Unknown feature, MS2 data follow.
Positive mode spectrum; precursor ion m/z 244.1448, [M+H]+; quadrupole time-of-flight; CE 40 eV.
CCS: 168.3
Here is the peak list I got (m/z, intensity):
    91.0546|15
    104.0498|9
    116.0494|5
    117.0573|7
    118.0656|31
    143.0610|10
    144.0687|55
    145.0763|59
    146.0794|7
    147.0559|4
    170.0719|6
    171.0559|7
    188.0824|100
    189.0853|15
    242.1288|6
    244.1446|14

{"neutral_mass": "243.1372", "precursor_ion": "C14H18N3O+", "fragments": "188.0824 C10H10N3O+, 145.0763 C9H9N2+, 144.0687 C9H8N2+", "formula": "C14H17N3O", "rdbe": "8", "groups": "amide; benzene ring; imidazole", "smiles": "CCC(C)NC(=O)c1ccc(-n2ccnc2)cc1"}
